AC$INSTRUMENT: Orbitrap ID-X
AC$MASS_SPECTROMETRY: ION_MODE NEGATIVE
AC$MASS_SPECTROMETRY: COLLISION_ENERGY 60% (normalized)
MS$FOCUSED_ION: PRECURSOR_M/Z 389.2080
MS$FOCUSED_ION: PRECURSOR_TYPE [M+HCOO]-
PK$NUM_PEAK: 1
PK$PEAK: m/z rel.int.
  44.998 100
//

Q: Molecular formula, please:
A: C20H28N2O3
Q: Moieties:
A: amide, benzene ring, piperidine
Q: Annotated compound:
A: 4-[(1-CYCLOPROPANECARBONYLPIPERIDIN-3-YL)METHOXY]-N-(PROPAN-2-YL)BENZAMIDE
Q: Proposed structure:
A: CC(C)NC(=O)c1ccc(OCC2CCCN(C(=O)C3CC3)C2)cc1
